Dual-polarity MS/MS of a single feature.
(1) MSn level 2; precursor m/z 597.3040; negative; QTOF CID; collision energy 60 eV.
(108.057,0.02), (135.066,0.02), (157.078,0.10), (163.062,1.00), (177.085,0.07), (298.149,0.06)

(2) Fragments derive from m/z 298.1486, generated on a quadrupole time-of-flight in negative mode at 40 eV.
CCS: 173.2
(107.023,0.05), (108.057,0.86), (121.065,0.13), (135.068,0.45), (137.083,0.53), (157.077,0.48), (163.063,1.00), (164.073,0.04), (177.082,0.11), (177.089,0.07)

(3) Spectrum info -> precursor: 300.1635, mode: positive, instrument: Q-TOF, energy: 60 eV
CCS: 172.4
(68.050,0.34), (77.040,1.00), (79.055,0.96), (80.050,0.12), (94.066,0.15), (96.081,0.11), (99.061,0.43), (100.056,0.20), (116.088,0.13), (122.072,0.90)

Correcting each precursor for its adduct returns 299.1556 from 597.3040 as [2M-H]-, 299.1559 from 298.1486 as [M-H]-, 299.1562 from 300.1635 as [M+H]+.
formula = C13H19F2N5O
fragments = from the [M+H]+ precursor, 122.072 C6H8N3+, 116.088 C6H11FN+, 100.056 C5H7FN+, 99.061 C6H8F+, 68.050 C4H6N+
smiles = CC1CN(C(=O)NCc2nc(C3CC3)n[nH]2)CCC1(F)F
